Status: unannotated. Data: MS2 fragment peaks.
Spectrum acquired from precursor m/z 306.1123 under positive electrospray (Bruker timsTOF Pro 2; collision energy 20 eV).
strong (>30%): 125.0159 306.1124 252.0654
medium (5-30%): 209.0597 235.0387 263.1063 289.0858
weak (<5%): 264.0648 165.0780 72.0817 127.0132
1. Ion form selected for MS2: [M+H]+
2. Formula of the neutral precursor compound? C14H16ClN5O
3. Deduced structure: O=C(NCC1CC1)Nc1ncn(Cc2ccc(Cl)cc2)n1
